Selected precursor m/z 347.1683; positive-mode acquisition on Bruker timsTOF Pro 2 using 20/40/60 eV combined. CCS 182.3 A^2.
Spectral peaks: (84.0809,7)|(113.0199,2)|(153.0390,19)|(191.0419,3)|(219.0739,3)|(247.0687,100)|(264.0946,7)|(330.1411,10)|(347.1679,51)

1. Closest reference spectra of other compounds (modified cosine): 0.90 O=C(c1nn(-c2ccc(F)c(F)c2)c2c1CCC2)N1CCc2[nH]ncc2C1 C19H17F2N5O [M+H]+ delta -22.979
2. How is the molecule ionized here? [M+H]+
3. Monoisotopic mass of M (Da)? 346.1605
4. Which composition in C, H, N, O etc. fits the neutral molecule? C18H20F2N4O
5. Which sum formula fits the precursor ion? C18H21F2N4O+
6. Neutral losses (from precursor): H3N (ammonia) to 330.1411
7. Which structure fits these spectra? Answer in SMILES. NC1CCN(C(=O)c2nn(-c3ccc(F)c(F)c3)c3c2CCC3)CC1
